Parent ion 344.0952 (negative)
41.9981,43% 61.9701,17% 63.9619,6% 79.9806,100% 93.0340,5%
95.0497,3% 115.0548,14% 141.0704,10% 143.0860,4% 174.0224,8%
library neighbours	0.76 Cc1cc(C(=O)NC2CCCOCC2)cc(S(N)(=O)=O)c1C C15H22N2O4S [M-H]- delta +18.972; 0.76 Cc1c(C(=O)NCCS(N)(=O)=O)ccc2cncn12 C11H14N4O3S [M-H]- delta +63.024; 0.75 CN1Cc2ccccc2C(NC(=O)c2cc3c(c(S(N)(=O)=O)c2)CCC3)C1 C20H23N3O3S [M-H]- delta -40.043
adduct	[M-H]-
formula	C18H19NO4S
precursor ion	C18H18NO4S-
diagnostic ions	41.9981 = cyanate
rdbe	10
smiles	Cc1cc(S(=O)(=O)NC(=O)C2CC23CCc2ccccc23)c(C)o1
instrument	Orbitrap ID-X
collision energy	NCE 60
